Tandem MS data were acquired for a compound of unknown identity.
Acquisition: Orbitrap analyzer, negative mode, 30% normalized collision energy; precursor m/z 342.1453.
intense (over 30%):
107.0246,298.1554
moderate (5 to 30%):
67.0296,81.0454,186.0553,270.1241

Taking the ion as [M-H]-, the neutral mass is 342.1453 + 1.0073 = 343.1526 Da.
At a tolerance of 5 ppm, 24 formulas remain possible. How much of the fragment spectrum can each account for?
C13H22ClN7O2 +0.7 ppm, 95%
C18H21N3O4 -1.8 ppm, 100%
C11H21N9O2S -3.8 ppm, 100%
Tie-break: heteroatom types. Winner C18H21N3O4 (-1.8 ppm, RDBE 10); runner-up C11H21N9O2S needs more element kinds.
With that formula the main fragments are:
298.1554 C17H20N3O2-, loss of carbon dioxide (CO2)
270.1241 C15H16N3O2-, loss of C3H4O2
107.0246 C5H3N2O-, loss of C13H17NO3
81.0454 C4H5N2-, loss of C14H15NO4
67.0296 C3H3N2-, loss of C15H17NO4
Pretty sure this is CCOc1ccc(C2CCCN2C(=O)Cn2ccc(C(=O)O)n2)cc1 - formula checks out as C18H21N3O4.
